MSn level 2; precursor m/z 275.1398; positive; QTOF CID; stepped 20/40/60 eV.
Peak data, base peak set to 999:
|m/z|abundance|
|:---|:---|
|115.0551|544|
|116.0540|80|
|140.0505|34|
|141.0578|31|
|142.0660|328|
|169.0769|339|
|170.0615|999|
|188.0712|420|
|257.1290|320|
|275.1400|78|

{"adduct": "[M+H]+", "neutral_losses": "H2O (water) to 257.1290", "formula": "C15H18N2O3", "smiles": "Cc1ccc2cccc(C(=O)NC(C)(CO)CO)c2n1"}
